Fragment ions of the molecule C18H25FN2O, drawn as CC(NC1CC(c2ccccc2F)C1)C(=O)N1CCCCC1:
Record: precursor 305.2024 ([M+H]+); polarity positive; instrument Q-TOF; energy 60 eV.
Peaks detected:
strong (>30%): 109.0456 [C7H6F+]
medium (5-30%): 83.0295 128.0628 129.0705 133.0457 [C9H6F+] 134.0537 [C9H7F+] 147.0612 [C10H8F+] 149.0770 [C10H10F+]
Collision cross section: 177.4
